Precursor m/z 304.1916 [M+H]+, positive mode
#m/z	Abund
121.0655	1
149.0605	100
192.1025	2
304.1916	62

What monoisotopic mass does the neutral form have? 303.1834. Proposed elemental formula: C18H25NO3. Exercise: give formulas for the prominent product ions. 149.0605 C9H9O2+. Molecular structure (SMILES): CCOc1cccc(C(=O)N2CCOCC2CC2CCC2)c1. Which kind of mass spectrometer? Bruker timsTOF Pro 2. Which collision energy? 20 eV. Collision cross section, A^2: 176.2.
